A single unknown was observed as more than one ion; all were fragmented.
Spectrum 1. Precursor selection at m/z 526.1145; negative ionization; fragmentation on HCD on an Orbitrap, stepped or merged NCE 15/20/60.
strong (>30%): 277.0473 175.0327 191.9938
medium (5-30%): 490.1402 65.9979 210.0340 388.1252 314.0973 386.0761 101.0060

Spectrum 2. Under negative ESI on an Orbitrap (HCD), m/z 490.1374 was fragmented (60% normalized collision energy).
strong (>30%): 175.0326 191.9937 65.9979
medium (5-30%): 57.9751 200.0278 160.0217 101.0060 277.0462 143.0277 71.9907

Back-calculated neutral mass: 491.1451 from 526.1145 as [M+Cl]-; 491.1447 from 490.1374 as [M-H]-.
{"formula": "C25H25N5O2S2", "fragments": "from the [M+Cl]- precursor, 277.0473 C13H13N2OS2-; 210.0340 C8H8N3O2S-; 101.0060 C4H5OS-", "smiles": "c1(NC(=O)C(CC)Sc2nc(=O)cc(N)n2CCc2ccccc2)nc(-c2ccccc2)cs1"}
